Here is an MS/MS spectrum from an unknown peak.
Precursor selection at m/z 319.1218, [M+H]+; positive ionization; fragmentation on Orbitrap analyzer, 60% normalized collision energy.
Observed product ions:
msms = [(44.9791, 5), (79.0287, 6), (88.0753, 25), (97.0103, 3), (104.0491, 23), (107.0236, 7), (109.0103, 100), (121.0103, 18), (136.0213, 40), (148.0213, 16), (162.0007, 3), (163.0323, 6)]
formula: C15H18N4O2S
smiles: C(Nc1oc(C)nc1C#N)C(c1cccs1)N1CCOCC1
